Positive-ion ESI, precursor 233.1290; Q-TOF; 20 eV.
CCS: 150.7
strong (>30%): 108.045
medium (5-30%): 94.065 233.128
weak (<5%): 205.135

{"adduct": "[M+H-NH3]+", "formula": "C13H19N3O2", "neutral_losses": "CO (carbon monoxide) to 205.135", "smiles": "Cn1cccc1C(=O)N(CC(N)=O)C1CCCC1"}
